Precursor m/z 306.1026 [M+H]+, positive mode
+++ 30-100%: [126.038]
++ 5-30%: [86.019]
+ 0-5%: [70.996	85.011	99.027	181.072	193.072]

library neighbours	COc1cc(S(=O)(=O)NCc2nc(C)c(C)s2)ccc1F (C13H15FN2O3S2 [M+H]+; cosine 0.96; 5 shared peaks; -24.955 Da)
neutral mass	305.0946
candidate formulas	C7H14F3N5O5 (+2.0 ppm), C13H15N5O2S (+2.2 ppm), C11H17FN3O4P (+4.1 ppm), C8H21FN3O4PS (-6.9 ppm); 47 CHNOPSFCl formulas within 10 ppm
formula	C13H15N5O2S
fragments	126.038 C6H8NS+
smiles	Cc1nc(Cn2cnc3c2c(=O)n(C)c(=O)n3C)sc1C
instrument	Bruker timsTOF Pro 2
collision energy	40 eV
ccs	167.1
